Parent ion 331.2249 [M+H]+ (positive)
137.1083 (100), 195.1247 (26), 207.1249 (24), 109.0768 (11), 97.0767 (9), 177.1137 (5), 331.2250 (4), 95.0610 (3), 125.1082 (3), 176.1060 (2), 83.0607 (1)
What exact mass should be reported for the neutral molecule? 330.2168
What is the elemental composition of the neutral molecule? C17H26N6O
Enter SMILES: CC(C)c1nn(C)cc1CNc1cc(N2CCCC2CO)ncn1
Instrument: Bruker timsTOF Pro 2
CE: 40 eV
CCS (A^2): 187.4
